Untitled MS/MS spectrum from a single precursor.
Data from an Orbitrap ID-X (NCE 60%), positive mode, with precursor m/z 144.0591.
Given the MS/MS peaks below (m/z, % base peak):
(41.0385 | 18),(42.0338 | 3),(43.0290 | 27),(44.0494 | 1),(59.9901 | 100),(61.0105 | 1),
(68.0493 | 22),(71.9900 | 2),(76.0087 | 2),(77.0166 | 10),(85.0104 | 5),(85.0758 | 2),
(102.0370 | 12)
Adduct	[M+H]+
Formula	C5H9N3S
Groups	nitrile; thioether
Smiles	N#CCCCSC(=N)N
Name	Kevetrin
